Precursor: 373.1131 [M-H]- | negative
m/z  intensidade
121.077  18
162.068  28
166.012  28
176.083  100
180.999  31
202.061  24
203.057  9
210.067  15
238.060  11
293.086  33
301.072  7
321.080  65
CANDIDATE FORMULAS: C15H17F3N4O4 (+0.5 ppm), C10H23FN6O4S2 (-0.7 ppm), C15H22F4O4S (+7.7 ppm); 117 CHNOPSFCl formulas within 10 ppm
FORMULA: C15H17F3N4O4
GROUPS: ester, amide, methoxy, pyrazole, pyrimidine, trifluoromethyl
NAME: methyl 2-(2-{5,7-dimethyl-2-oxo-1H,2H-pyrazolo[1,5-a]pyrimidin-6-yl}acetamido)-4,4,4-trifluorobutanoate
SMILES: [nH]1c(=O)cc2nc(C)c(CC(=O)NC(CC(F)(F)F)C(=O)OC)c(C)n12
INSTRUMENT: Bruker timsTOF Pro 2
COLLISION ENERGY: 40 eV
CCS: 180.7
